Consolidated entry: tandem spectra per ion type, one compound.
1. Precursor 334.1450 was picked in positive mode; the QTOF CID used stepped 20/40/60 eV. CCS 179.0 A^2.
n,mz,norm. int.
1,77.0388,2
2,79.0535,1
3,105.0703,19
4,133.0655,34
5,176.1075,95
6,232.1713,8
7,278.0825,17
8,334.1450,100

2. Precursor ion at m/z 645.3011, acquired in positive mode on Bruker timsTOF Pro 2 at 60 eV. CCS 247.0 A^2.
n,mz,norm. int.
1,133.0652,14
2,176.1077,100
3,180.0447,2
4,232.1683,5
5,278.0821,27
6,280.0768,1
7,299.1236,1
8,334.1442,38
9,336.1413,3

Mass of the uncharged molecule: 311.1558 from 334.1450 as [M+Na]+; 311.1559 from 645.3011 as [2M+Na]+.
State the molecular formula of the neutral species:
C16H25NO3S
Which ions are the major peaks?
from the [M+Na]+ precursor, 278.0825 C12H17NNaO3S+; 232.1713 C15H22NO+; 176.1075 C11H14NO+; 133.0655 C9H9O+; 105.0703 C8H9+
Compound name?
N-tert-butyl-N-(2-methanesulfonylethyl)-2,3-dimethylbenzamide
Structure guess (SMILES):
Cc1cccc(C(=O)N(CCS(C)(=O)=O)C(C)(C)C)c1C
